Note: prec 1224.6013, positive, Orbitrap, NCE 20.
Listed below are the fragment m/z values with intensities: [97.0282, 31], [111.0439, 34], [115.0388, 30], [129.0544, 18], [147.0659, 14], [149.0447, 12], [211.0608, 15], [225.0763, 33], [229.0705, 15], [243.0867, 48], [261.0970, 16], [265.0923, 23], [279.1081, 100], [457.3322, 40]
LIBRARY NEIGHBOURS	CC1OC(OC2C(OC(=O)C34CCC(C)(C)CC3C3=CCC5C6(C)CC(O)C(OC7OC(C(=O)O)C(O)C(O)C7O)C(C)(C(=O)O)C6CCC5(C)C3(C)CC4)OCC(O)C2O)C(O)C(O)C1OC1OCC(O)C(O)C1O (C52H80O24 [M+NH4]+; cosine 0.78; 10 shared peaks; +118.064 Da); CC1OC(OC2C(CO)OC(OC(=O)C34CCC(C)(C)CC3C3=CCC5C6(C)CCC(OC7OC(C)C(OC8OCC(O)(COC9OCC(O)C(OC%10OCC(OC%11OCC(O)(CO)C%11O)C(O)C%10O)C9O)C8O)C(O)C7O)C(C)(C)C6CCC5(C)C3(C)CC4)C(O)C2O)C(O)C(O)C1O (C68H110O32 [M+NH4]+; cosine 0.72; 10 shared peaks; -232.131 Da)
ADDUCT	[M+NH4]+
NEUTRAL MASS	1206.5669
FORMULA	C57H90O27
PRECURSOR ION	C57H94NO27+
GROUPS	carboxylic acid, ester, alcohol, glycoside
SMILES	CC1OC(OC2C(OC(=O)C34CCC(C)(C)CC3C3=CCC5C6(C)CC(O)C(OC7OC(CO)C(O)C(O)C7OC7OCC(O)C(O)C7O)C(C)(C(=O)O)C6CCC5(C)C3(C)CC4)OCC(O)C2O)C(O)C(O)C1OC1OCC(O)C(O)C1O
